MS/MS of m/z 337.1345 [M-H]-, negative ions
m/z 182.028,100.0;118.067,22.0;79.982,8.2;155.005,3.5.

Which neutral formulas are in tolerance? C15H20ClFN6 (-1.3 ppm), C15H22N4O3S (+1.5 ppm), C15H25ClF2N2S (+6.7 ppm), C11H24ClN6O2P (+9.1 ppm); 54 CHNOPSFCl formulas within 10 ppm. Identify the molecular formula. C15H22N4O3S. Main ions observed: 182.028 C8H8NO2S-, 118.067 C8H8N-, 79.982 H2NO2S-. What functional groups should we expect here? secondary amine; sulfonamide; benzene ring. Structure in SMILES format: CC(NCc1nc(C(C)(C)C)no1)c1cccc(S(N)(=O)=O)c1. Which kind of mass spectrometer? Bruker timsTOF Pro 2. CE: 60 eV. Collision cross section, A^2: 188.0.
